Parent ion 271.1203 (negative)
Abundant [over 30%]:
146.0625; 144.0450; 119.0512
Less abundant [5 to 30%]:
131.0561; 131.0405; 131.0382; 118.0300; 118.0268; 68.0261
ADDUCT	[M-H]-
FORMULA	C14H16N4O2
FRAGMENTS	144.0450 C9H6NO-; 118.0300 C7H4NO-; 68.0261 C2H2N3-
SMILES	O=C(CCn1ccnn1)N1CCc2ccc(O)cc2C1
INSTRUMENT	Bruker timsTOF Pro 2
COLLISION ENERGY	60 eV
CCS	163.5
